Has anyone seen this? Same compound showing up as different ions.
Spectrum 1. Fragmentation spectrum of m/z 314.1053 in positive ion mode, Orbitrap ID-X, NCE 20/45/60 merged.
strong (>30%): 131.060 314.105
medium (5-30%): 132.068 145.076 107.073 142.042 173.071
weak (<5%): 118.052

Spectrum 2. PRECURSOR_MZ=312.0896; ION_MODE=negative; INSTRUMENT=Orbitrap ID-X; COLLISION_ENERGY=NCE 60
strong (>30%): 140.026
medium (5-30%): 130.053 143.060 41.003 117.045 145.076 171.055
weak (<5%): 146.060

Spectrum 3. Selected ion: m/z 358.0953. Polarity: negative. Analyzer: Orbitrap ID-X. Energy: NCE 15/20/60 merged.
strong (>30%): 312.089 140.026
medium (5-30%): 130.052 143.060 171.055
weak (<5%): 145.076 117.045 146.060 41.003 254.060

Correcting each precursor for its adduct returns 313.0980 from 314.1053 as [M+H]+; 313.0969 from 312.0896 as [M-H]-; 313.0971 from 358.0953 as [M+HCOO]-.
Which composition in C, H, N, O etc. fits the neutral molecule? C17H16ClN3O. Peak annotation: from the [M+HCOO]- precursor, 312.089 C17H15ClN3O-; 145.076 C9H9N2-; 143.060 C9H7N2-; 130.052 C8H6N2-; 117.045 C7H5N2-. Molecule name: 3-(1H-1,3-BENZODIAZOL-5-YL)-N-(3-CHLORO-4-METHYLPHENYL)PROPANAMIDE. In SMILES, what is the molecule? Cc1ccc(NC(=O)CCc2ccc3nc[nH]c3c2)cc1Cl.
